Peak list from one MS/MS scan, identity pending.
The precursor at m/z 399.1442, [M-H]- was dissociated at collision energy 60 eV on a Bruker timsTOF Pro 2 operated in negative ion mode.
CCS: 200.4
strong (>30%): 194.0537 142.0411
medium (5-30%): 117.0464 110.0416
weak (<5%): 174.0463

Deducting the [M-H]- adduct from the precursor gives 399.1442 + 1.0073 = 400.1515 Da.
Candidate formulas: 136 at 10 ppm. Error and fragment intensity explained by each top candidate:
C23H23ClF2N2 -0.8 ppm, 100%
C21H19F3N4O +1.0 ppm, 100%
C16H17FN10O2 -1.3 ppm, 100%
C18H20F4N4O2 -1.9 ppm, 100%
C16H33O5PS2 +1.9 ppm, 100%
Although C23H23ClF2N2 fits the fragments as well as C21H19F3N4O does, the formula is C21H19F3N4O (+1.0 ppm, RDBE 13).
Product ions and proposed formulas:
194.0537 C9H6F2N3-, loss of C12H12FNO
174.0463 C9H5FN3-, loss of C12H13F2NO
142.0411 C8H4N3-, loss of C13H14F3NO
110.0416 C6H5FN-, loss of C15H13F2N3O
Observed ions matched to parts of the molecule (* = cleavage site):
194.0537 *N(*)c1nc(C(F)F)nc2ccccc12
110.0416 *Nc1ccc(F)cc1
The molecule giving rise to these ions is O=C(Nc1ccc(F)cc1)C1CCN(c2nc(C(F)F)nc3ccccc23)CC1 (C21H19F3N4O).
